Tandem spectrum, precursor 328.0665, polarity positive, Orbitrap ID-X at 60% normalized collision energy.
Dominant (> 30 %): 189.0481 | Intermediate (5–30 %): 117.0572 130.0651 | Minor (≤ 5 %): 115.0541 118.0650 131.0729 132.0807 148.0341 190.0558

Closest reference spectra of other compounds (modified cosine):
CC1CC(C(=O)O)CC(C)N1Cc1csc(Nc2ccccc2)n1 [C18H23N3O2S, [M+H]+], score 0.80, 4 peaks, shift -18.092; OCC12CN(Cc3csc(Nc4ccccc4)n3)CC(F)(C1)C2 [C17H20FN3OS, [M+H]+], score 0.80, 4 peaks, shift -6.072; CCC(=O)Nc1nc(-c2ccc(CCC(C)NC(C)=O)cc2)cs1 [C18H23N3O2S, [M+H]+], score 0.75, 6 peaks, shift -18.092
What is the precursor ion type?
[M+H]+
Best-fit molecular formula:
C17H14ClN3S
Equivalents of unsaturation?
12
Annotated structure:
Cc1csc(=NN=Cc2ccccc2Cl)n1-c1ccccc1
